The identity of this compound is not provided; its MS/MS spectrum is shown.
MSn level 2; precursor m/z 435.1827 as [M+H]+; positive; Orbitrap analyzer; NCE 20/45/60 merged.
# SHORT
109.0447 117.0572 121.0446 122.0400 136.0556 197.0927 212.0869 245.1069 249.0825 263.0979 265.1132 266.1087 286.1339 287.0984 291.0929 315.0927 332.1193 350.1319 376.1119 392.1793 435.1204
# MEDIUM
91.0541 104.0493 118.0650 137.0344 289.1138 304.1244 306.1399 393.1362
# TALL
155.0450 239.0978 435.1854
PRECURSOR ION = C24H24FN4O3+
FRAGMENTS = 393.1362 C21H18FN4O3+; 239.0978 C15H12FN2+; 155.0450 C6H7N2O3+
FORMULA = C24H23FN4O3
SMILES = c1(-n2cc(C3NC(=O)NC(C)=C3C(=O)OC(C)C)c(-c3ccc(F)cc3)n2)ccccc1
